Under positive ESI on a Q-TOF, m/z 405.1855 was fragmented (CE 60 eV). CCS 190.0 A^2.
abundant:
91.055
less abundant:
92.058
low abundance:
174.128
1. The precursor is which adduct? [M+H]+
2. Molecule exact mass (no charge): 404.1770
3. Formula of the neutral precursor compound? C21H28N2O4S
4. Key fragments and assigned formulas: 91.055 C7H7+
5. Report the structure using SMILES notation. S(=O)(=O)(c1c(OC)cccc1OC)N(C)C1CCN(Cc2ccccc2)CC1
